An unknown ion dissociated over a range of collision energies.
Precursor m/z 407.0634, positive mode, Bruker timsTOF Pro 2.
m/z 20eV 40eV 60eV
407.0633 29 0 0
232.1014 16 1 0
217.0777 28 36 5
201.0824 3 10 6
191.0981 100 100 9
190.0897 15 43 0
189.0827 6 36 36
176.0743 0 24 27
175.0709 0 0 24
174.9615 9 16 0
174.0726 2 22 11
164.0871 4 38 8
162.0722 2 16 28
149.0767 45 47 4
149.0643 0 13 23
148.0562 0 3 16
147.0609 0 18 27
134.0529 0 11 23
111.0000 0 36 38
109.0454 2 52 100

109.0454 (C7H6F+) becomes the base peak at high energy, while 191.0981 (C11H12FN2+) holds that role at low energy.
Question: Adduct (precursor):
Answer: [M+H]+
Question: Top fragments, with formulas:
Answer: 191.0981 C11H12FN2+; 189.0827 C11H10FN2+; 174.9615 C6H4ClO2S+; 149.0767 C10H10F+; 147.0609 C10H8F+; 134.0529 C9H7F+; 111.0000 C6H4Cl+; 109.0454 C7H6F+
Question: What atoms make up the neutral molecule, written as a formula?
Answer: C19H16ClFN2O3S
Question: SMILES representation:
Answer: Cc1ccc(F)cc1C1(c2noc(CS(=O)(=O)c3ccc(Cl)cc3)n2)CC1
